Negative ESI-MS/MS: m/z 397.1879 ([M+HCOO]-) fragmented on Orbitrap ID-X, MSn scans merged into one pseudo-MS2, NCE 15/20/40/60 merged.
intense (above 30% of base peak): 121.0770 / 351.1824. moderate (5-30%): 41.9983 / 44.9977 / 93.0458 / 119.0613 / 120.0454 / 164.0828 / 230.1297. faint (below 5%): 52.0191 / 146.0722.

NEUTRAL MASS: 352.1899
PRECURSOR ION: C21H25N4O4-
FRAGMENTS: 351.1824 C20H23N4O2-; 121.0770 C7H9N2-; 41.9983 CNO-
NEUTRAL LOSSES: CH2O2 (formic acid from the adduct) to 351.1824
DIAGNOSTIC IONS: 41.9983 = cyanate
FORMULA: C20H24N4O2
RDBE: 11
GROUPS: amide, benzene ring, piperidine, pyrazole
SMILES: C(=O)(NC1CCCN(C(=O)c2ccccc2)C1)c1n[nH]c2c1CCCC2
